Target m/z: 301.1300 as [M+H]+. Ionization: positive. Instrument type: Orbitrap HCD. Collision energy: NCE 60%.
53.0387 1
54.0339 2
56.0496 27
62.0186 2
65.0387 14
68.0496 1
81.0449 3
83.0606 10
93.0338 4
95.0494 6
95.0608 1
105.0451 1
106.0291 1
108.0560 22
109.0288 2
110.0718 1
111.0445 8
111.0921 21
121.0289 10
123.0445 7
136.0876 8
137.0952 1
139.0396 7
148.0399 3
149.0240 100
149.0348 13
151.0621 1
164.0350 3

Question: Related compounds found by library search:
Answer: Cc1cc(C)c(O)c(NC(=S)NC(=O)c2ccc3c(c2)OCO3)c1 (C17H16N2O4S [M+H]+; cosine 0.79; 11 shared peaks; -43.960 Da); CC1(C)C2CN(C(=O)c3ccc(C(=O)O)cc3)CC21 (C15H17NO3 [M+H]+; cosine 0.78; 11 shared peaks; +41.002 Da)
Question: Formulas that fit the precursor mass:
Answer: C7H18ClFN8O2 (+0.7 ppm), C14H24Cl2F2 (+1.4 ppm), C15H16N4O3 (+1.6 ppm), C11H20F3N2O2P (+4.2 ppm); 17 CHNOPSFCl formulas within 5 ppm
Question: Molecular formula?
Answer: C15H16N4O3
Question: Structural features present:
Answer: amide; benzene ring; pyrazole
Question: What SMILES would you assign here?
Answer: N(N=Cc1cn(CC)nc1C)C(=O)c1ccc2c(c1)OCO2
